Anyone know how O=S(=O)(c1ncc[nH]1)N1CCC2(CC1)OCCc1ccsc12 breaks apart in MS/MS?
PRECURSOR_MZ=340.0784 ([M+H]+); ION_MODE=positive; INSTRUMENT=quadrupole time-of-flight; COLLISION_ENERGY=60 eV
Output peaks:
97.0108 185; 115.0546 148; 130.9914 248; 134.0194 264; 141.0710 271; 142.0775 180; 147.0268 999; 160.0310 284
Ion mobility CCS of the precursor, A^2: 171.3
